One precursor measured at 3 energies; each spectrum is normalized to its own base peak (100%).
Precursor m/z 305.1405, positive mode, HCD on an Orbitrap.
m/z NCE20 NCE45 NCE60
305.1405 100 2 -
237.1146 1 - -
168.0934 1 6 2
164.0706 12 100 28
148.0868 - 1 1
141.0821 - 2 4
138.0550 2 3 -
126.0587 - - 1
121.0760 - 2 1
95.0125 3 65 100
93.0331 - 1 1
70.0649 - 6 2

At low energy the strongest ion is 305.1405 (C15H18FN4O2+), but at high energy 95.0125 (C5H3O2+) outgrows it.
{"adduct": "[M+H]+", "formula": "C15H17FN4O2", "smiles": "CCc1ncnc(N2CCN(C(=O)c3ccco3)CC2)c1F"}
